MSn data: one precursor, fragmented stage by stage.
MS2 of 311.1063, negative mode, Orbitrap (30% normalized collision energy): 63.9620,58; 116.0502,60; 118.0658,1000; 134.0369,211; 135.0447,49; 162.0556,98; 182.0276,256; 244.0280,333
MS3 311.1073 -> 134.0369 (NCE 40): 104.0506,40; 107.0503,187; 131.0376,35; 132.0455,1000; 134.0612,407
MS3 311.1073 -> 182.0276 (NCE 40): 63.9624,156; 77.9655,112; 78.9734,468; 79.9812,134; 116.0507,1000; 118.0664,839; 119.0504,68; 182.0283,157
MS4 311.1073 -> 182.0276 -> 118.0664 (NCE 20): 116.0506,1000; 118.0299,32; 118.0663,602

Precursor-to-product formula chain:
C14H19N2O4S- -(C6H13N2O2S)-> C8H6O2-
C14H19N2O4S- -(C6H11NO2)-> C8H8NO2S- -(O2S)-> C8H8N-
1. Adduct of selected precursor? [M-H]-
2. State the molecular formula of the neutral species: C14H20N2O4S
3. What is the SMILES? c1c(CCNS(=O)(=O)N2CCCCC2)cccc1C(=O)O
